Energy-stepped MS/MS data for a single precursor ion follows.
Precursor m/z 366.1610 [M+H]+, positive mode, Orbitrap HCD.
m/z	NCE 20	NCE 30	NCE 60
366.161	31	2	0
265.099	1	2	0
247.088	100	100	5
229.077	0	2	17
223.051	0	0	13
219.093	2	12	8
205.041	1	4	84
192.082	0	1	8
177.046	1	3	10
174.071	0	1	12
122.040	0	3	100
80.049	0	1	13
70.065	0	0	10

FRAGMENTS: 247.088 C13H12FN2O2+; 229.077 C13H10FN2O+; 219.093 C12H12FN2O+; 205.041 C10H6FN2O2+
FORMULA: C21H20FN3O2
SMILES: CCCOc1cn(-c2ccc(F)cc2)nc1C(=O)N1CCc2ccccc21
